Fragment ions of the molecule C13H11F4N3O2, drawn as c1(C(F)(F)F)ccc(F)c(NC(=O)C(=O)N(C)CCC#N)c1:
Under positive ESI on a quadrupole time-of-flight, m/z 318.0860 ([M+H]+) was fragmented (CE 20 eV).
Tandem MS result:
111.0556 999 C5H7N2O+
298.0800 66 C13H11F3N3O2+
180.0447 51
83.0235 22 C3H3N2O+
CCS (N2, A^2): 166.1
